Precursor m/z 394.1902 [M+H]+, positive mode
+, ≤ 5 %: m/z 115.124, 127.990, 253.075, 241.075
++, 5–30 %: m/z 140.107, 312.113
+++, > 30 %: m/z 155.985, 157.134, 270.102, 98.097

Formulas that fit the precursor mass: C11H21F6N9 (+1.3 ppm), C17H31NO7S (+2.0 ppm), C20H28ClN3O3 (+2.6 ppm), C15H28ClF4N3O2 (+5.9 ppm); 81 CHNOPSFCl formulas within 10 ppm
So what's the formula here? C20H28ClN3O3
Q: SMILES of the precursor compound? CC(=O)N1CCC(CNC(=O)c2cnc(OC3CCCCC3)c(Cl)c2)CC1
Which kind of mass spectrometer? Bruker timsTOF Pro 2
CE: 40 eV
Collision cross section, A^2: 206.0
